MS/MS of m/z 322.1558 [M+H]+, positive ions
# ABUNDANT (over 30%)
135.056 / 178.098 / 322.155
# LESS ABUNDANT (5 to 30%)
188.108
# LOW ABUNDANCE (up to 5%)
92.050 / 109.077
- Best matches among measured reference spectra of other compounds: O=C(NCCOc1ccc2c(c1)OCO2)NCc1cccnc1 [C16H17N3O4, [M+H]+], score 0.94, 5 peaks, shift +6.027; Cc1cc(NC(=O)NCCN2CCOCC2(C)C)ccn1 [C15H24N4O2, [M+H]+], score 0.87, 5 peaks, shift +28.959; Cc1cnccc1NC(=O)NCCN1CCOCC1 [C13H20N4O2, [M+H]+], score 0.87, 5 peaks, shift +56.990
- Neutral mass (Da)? 321.1477
- Formulas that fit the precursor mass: C19H19N3O2 (+2.5 ppm), C14H20ClN7 (+5.1 ppm), C14H25FNO4P (-6.2 ppm), C14H19F4N3O (+6.5 ppm), C16H23N3O2S (-8.0 ppm); 33 CHNOPSFCl formulas within 10 ppm
- So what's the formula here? C19H19N3O2
- Assigned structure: O=C(NCCOc1ccc2ccccc2c1)NCc1cccnc1
- What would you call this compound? 3-[2-(naphthalen-2-yloxy)ethyl]-1-[(pyridin-3-yl)methyl]urea
- Instrument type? Bruker timsTOF Pro 2
- Collision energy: 20 eV
- Collision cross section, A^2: 167.1
